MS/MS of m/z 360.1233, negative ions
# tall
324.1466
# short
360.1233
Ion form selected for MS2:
[M+Cl]-
Neutral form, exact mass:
325.1539
Predicted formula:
C17H19N5O2
Annotate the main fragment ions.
324.1466 C17H18N5O2-
Structure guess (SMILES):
Cc1nc(NCC2(O)CCOC2)c2cnn(-c3ccccc3)c2n1
Instrument:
Orbitrap ID-X
Collision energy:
NCE 20
